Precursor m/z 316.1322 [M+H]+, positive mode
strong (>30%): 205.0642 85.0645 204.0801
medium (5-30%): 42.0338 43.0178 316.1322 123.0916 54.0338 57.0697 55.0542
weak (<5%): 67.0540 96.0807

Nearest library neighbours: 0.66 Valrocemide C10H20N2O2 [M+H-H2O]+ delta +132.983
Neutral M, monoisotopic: 315.1253
Which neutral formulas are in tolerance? C13H21N3O4S (-1.1 ppm), C11H15F2N7O2 (-1.9 ppm), C13H27ClFNS2 (-2.6 ppm), C13H18F5NO2 (-2.7 ppm), C19H16F3N (+4.6 ppm); 21 CHNOPSFCl formulas within 5 ppm
State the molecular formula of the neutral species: C13H21N3O4S
Q: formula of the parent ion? C13H22N3O4S+
Assign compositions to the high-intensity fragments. 204.0801 C7H14N3O2S+, 123.0916 C7H11N2+, 85.0645 C5H9O+, 57.0697 C4H9+, 55.0542 C4H7+, 54.0338 C3H4N+, 43.0178 C2H3O+, 42.0338 C2H4N+
Any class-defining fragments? 57.0697 = butyl cation
SMILES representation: CC(C)c1nc(S(=O)(=O)NC(=O)C2OCCC2C)cn1C
Identity: rac-(2R,3S)-3-methyl-N-{[1-methyl-2-(propan-2-yl)-1H-imidazol-4-yl]sulfonyl}oxolane-2-carboxamide
Instrument: Orbitrap ID-X, MSn scans merged into one pseudo-MS2
Energy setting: stepped or merged NCE 20/30/40/60
